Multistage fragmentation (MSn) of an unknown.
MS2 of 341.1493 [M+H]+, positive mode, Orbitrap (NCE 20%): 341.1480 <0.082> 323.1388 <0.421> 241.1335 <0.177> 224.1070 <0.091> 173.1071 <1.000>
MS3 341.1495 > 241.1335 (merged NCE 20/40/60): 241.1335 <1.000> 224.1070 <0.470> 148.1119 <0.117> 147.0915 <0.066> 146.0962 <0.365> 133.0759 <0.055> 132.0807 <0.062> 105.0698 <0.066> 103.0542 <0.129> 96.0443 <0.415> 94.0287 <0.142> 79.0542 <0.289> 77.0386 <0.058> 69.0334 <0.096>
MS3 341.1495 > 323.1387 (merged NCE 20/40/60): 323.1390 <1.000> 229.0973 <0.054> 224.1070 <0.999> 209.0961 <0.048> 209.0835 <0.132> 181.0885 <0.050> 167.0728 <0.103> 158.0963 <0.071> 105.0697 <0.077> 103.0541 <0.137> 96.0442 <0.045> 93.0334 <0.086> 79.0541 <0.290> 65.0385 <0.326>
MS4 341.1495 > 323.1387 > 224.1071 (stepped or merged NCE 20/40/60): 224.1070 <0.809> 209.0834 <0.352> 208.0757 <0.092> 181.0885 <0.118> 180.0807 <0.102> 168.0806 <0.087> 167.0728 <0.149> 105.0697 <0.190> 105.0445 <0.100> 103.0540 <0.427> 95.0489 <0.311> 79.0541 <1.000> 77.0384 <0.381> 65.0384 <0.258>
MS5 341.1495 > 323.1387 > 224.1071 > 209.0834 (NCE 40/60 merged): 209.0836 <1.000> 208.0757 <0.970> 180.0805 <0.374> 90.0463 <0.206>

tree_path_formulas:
C19H21N2O4+ -(C4H4O3)-> C15H17N2O+
C19H21N2O4+ -(H2O)-> C19H19N2O3+ -(C4H5NO2)-> C15H14NO+ -(CH3)-> C14H11NO+
Which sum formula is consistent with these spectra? C19H20N2O4
Inferred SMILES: N1=C(c2ccco2)CC(c2ccc(CC)cc2)N1C(=O)CCC(=O)O
